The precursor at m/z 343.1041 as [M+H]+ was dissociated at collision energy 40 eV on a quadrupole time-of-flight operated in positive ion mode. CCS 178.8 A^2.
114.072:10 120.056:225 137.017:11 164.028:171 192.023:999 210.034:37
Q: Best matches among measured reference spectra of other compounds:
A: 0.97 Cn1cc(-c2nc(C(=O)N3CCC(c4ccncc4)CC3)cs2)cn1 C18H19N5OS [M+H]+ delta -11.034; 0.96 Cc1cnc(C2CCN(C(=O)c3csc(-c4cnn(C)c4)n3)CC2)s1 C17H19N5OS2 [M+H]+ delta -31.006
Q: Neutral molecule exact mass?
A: 342.0962
Q: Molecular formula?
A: C14H16F2N4O2S
Q: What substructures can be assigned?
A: amide, alcohol, piperidine, pyrazole, thiazole
Q: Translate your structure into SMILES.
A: Cn1cc(-c2nc(C(=O)N3CCC(O)(C(F)F)CC3)cs2)cn1
